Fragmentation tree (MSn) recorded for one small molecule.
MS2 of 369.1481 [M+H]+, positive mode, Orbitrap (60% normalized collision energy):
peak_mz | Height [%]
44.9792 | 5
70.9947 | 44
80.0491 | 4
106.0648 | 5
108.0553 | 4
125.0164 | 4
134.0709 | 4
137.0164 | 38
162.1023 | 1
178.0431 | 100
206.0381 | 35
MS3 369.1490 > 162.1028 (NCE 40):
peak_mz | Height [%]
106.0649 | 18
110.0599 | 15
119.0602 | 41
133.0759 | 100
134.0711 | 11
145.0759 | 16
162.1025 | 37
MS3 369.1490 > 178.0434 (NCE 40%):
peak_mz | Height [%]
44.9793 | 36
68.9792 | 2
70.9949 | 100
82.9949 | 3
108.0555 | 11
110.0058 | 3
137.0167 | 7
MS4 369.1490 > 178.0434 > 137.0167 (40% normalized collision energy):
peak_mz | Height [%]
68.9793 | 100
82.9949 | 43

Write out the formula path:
C18H21N6OS+ -(C9H9N3OS)-> C9H12N3+
C18H21N6OS+ -(C10H13N3O)-> C8H8N3S+ -(C2H3N)-> C6H5N2S+
- Predicted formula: C18H20N6OS
- Top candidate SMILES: Cc1nc(-c2cnn(C)c2)sc1C(=O)N1CCNCC1c1cccnc1
